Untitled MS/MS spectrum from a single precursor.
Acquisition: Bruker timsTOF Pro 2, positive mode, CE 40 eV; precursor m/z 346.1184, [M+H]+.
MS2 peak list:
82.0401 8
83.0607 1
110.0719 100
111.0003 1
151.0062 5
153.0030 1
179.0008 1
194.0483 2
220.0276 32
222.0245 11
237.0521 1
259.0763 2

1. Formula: C15H16ClN7O
2. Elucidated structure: Cc1nc(C(=O)NCCCc2nnc[nH]2)nn1-c1ccccc1Cl
